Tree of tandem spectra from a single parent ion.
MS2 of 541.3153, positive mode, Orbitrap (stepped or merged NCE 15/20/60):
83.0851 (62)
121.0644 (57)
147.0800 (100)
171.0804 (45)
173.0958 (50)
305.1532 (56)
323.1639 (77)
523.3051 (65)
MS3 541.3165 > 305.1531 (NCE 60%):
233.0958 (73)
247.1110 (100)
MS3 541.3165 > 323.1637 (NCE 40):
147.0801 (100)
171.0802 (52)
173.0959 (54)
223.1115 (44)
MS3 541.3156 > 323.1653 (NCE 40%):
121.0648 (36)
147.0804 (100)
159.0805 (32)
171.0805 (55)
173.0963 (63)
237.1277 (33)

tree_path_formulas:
C32H45O7+ -(C11H24O5)-> C21H21O2+
C32H45O7+ -(C11H22O4)-> C21H23O3+
C32H45O7+ -(C11H22O4)-> C21H23O3+
State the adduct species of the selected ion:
[M+H]+
What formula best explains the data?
C32H44O7
Compound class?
Pregnane steroids
Predicted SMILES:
CC(C)C(=O)OCC(=O)C12OC(C3CCCCC3)OC1CC1C3CCC4=CC(=O)C=CC4(C)C3C(O)CC12C
Name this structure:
Ciclesonide
